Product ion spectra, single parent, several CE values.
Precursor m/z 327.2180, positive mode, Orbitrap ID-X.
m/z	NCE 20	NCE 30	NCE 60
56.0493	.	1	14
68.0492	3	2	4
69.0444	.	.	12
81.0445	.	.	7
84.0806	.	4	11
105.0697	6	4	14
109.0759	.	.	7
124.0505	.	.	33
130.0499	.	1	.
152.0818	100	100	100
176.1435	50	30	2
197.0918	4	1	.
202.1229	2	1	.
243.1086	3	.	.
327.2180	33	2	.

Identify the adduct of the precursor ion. [M+H]+
Identify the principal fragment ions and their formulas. 176.1435 C12H18N+, 152.0818 C7H10N3O+, 124.0505 C5H6N3O+, 105.0697 C8H9+, 84.0806 C5H10N+, 69.0444 C3H5N2+, 56.0493 C3H6N+
Deduce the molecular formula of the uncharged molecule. C19H26N4O
Tentative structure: CCc1nn(C)cc1NC(=O)N1CCC(c2ccccc2C)CC1
